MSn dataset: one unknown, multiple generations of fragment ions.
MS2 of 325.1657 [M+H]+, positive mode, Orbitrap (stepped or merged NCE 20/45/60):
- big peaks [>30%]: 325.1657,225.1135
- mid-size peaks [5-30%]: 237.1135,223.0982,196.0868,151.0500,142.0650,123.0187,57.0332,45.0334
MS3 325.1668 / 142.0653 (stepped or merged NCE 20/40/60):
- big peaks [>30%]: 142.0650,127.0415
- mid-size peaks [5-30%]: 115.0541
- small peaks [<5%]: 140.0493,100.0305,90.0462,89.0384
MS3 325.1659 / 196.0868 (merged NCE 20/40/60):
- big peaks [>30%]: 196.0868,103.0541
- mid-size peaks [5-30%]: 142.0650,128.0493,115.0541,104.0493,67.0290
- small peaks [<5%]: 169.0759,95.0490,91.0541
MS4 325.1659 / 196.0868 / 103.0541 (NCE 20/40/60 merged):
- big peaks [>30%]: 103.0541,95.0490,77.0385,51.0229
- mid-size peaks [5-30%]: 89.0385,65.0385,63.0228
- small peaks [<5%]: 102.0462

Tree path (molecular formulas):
C18H21N4O2+, minus C6H11NO2 gives C12H10N3+
Formula	C18H20N4O2
Smiles	CN(CC1COCCO1)c1cc(-c2ccccc2)nc2ccnn12
